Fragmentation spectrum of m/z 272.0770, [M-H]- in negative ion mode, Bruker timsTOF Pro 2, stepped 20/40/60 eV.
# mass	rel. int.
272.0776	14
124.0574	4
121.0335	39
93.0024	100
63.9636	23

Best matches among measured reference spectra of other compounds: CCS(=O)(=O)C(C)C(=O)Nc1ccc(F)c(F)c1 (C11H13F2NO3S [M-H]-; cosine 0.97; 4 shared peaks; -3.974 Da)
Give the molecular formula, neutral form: C12H16FNO3S
What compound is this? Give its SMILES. Cc1ccc(F)cc1NC(=O)C(C)S(=O)(=O)CC
Annotated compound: 2-(ethanesulfonyl)-N-(5-fluoro-2-methylphenyl)propanamide
